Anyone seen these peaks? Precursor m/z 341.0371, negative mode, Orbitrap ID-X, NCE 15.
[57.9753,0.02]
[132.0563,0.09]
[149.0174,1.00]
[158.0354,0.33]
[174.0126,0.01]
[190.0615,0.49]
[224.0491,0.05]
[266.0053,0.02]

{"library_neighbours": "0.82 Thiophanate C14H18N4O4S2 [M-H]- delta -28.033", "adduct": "[M-H]-", "formula": "C12H14N4O4S2", "smiles": "COC(=O)N=C(S)Nc1ccccc1NC(S)=NC(=O)OC", "name": "dimethyl 4,4-o-phenylene-bis (3-thiophanate)"}
